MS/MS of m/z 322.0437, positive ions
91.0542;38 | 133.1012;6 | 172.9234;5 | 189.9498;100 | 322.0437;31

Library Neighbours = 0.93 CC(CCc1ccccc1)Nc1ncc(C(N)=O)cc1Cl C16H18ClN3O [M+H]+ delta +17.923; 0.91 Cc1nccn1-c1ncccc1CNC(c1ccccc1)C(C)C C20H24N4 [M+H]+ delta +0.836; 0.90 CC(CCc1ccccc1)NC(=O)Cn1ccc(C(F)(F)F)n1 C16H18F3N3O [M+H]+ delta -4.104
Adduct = [M+H]+
Formula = C15H16BrNO2
Fragments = 189.9498 C5H5BrNO2+, 133.1012 C10H13+, 91.0542 C7H7+
Diagnostic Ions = 91.0542 = benzyl/tropylium
Rdbe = 8
Smiles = c1(CCC(C)NC(=O)c2ccc(Br)o2)ccccc1
Instrument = Orbitrap ID-X
Collision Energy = NCE 20
